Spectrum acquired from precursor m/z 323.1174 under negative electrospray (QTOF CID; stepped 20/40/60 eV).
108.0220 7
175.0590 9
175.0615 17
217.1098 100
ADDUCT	[M-H]-
FORMULA	C14H20N4O3S
PRECURSOR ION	C14H19N4O3S-
FRAGMENTS	217.1098 C11H13N4O-, 175.0615 C8H7N4O-, 108.0220 C4H2N3O-
GROUPS	amide, sulfone, pyrazole
SMILES	CC(C)n1cccc1C(=O)Nc1ccn(CCS(C)(=O)=O)n1
NAME	N-[1-(2-methanesulfonylethyl)-1H-pyrazol-3-yl]-1-(propan-2-yl)-1H-pyrrole-2-carboxamide
